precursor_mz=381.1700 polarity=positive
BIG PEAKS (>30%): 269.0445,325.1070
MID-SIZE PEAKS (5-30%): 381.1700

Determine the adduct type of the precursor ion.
[M+H]+
Monoisotopic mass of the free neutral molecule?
380.1624
Which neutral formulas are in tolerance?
C14H26FN4O5P (+0.6 ppm), C23H24O5 (+0.9 ppm), C12H28F3N4O2PS (+1.2 ppm), C15H28F4O4S (-4.5 ppm), C17H33O3PS2 (+4.9 ppm); 48 CHNOPSFCl formulas within 5 ppm
Provide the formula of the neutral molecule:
C23H24O5
Which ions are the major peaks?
325.1070 C19H17O5+; 269.0445 C15H9O5+
Determine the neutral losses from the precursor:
C4H8 (butene) to 325.1070
Identified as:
8-Desoxygartanin
Putative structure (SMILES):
CC(C)=CCc1c(O)c(CC=C(C)C)c2oc3c(O)cccc3c(=O)c2c1O
Identify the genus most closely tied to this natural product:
Garcinia
Instrument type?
Orbitrap ID-X
CE:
NCE 20%
